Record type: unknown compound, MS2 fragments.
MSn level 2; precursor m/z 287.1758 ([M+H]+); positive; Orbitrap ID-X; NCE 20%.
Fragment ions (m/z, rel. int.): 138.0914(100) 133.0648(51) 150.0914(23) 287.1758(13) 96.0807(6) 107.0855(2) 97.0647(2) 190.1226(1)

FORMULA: C17H22N2O2
SMILES: CCC(NC(=O)c1ccc(C)cc1C)c1c(C)noc1C
